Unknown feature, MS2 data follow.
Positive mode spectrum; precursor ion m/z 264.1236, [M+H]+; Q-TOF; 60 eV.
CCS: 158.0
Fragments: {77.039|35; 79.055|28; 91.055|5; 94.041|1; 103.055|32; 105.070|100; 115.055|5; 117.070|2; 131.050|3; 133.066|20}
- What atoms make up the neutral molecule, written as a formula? C14H17NO4
- Best-matching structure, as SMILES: CC(CNC(=O)C1CCOc2ccccc21)C(=O)O
